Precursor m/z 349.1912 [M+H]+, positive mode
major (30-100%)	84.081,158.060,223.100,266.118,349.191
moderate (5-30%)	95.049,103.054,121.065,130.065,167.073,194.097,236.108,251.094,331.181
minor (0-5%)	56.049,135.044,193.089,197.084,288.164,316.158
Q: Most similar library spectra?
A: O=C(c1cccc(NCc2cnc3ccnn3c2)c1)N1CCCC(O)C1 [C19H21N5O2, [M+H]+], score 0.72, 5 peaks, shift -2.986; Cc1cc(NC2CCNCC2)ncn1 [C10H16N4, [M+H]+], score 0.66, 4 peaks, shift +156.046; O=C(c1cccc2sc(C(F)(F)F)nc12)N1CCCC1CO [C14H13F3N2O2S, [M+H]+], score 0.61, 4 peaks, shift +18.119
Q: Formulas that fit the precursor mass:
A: C22H24N2O2 (+0.4 ppm), C14H25F5N2O2 (+0.9 ppm), C10H27F2N6O3P (-3.2 ppm); 22 CHNOPSFCl formulas within 5 ppm
Q: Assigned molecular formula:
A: C22H24N2O2
Q: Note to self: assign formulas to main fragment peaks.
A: 331.181 C22H23N2O+; 266.118 C17H16NO2+; 251.094 C16H13NO2+; 236.108 C16H14NO+; 223.100 C15H13NO+; 158.060 C10H8NO+; 130.065 C9H8N+; 84.081 C5H10N+
Q: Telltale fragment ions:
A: 84.081 = tetrahydropyridinium (piperidine type)
Q: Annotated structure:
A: COc1ccc(-c2cc(C(O)C3CCCCN3)c3ccccc3n2)cc1
Q: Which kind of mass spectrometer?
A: Orbitrap ID-X, MSn scans merged into one pseudo-MS2
Q: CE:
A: NCE 15/20/30/40/60 merged
